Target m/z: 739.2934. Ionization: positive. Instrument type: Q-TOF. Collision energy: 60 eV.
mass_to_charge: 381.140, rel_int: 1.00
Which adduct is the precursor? [2M+Na]+
Which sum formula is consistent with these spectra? C17H21F3N2O3
Name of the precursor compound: N-cyclopropyl-1-{2-[4-(trifluoromethoxy)phenoxy]ethyl}pyrrolidine-2-carboxamide
Structure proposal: O=C(NC1CC1)C1CCCN1CCOc1ccc(OC(F)(F)F)cc1
